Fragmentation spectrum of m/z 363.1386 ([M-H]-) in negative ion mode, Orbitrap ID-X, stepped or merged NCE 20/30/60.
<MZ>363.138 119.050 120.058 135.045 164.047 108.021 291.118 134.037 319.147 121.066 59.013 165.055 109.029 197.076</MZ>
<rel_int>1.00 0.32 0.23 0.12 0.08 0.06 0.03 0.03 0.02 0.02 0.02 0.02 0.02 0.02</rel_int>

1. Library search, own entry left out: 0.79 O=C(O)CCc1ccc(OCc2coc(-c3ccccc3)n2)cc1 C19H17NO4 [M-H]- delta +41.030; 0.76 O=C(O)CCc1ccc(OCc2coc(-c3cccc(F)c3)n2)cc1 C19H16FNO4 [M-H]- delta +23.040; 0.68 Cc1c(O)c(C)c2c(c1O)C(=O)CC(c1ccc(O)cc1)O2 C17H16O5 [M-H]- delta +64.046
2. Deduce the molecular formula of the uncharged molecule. C23H21FO3
3. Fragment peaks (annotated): 164.047 C9H8O3-, 135.045 C8H7O2-, 120.058 C8H8O-, 119.050 C8H7O-
4. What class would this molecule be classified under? Biphenyls and derivatives
5. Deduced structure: c1cc(-c2ccc(F)cc2COc2ccc(CCC(=O)O)cc2)ccc1C
